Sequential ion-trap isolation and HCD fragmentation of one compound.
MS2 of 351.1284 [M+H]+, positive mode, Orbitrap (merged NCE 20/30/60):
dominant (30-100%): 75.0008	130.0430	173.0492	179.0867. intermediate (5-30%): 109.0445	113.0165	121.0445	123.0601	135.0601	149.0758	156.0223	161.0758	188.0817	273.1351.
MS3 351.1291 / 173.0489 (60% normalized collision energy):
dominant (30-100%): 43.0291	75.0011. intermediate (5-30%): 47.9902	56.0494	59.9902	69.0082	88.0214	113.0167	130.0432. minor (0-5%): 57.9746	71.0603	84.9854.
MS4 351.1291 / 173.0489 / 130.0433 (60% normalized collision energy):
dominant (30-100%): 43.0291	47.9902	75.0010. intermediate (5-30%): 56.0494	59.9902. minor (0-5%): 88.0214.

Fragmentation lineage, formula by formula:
C16H20FN4O2S+, minus C11H11FO gives C5H9N4OS+, minus CHNO gives C4H8N3S+
Formula: C16H19FN4O2S. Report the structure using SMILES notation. CCc1nnc(NC(=O)NC2(c3ccc(F)cc3)CCOCC2)s1. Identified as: 3-(5-ethyl-1,3,4-thiadiazol-2-yl)-1-[4-(4-fluorophenyl)oxan-4-yl]urea.
